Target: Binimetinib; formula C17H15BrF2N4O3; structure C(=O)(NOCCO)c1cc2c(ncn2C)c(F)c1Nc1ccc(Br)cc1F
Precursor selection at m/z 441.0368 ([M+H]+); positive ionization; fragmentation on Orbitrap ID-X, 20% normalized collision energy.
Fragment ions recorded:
m/z (Th) | intensity | Annotation
--- | --- | ---
441.0380 | 0.77 | C17H16BrF2N4O3+
379.0016 | 0.31 | C15H10BrF2N4O+
363.9900 | 0.11 | C15H9BrF2N3O+
285.0717 | 1.00 | 
165.0696 | 0.17 | 
